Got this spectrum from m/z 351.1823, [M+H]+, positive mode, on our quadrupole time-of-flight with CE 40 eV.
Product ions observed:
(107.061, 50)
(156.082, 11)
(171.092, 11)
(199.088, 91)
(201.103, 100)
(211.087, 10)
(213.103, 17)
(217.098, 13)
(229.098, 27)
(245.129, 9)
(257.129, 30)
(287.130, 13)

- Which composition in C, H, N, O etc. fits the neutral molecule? C20H22N4O2
- Elucidated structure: n1ccncc1CCN(C)c1nc2ccccc2c(C)c1C(=O)OCC
